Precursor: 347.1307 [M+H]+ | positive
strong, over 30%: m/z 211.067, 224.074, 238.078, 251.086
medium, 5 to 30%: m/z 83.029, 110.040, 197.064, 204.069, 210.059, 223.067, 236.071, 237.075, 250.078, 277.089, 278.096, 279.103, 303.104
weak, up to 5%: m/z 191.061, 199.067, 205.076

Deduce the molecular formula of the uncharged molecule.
C20H15FN4O
Suggested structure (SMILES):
Fc1cccc2c1nc(-c1ccc(Oc3cnccn3)cc1)n2C1CC1
MS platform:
Bruker timsTOF Pro 2
Collision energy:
60 eV
CCS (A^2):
183.4
